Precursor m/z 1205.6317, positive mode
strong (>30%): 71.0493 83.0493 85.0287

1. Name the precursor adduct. [M+H]+
2. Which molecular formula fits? C59H96O25
3. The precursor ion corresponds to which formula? C59H97O25+
4. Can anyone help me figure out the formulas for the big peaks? 85.0287 C4H5O2+; 83.0493 C5H7O+; 71.0493 C4H7O+
5. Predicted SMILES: C=C(C)C1CCC2(C(=O)OC3OC(COC4OC(CO)C(OC5OC(C)C(O)C(O)C5O)C(O)C4O)C(O)C(O)C3O)CCC3(C)C(CCC4C5(C)CCC(OC6OCC(O)C(O)C6OC6OC(C)C(O)C(O)C6O)C(C)(C)C5CCC43C)C12
6. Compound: Cussosaponin C
7. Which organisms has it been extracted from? Pulsatilla chinensis, Neocussonia longipedicellata, Pulsatilla cernua
8. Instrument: Orbitrap ID-X
9. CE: NCE 60%
